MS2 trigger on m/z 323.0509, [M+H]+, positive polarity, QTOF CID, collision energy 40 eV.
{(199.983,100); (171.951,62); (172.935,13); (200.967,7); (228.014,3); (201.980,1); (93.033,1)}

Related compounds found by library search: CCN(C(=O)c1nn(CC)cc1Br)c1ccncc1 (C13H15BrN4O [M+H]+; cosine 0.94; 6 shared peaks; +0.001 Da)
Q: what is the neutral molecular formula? C13H15BrN4O
Note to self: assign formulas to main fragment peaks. 200.967 C6H6BrN2O+, 199.983 C6H7BrN3+, 172.935 C4H2BrN2O+
What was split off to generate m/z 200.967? C7H10N2
Annotated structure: CCN(C(=O)c1c(Br)cnn1CC)c1ccncc1
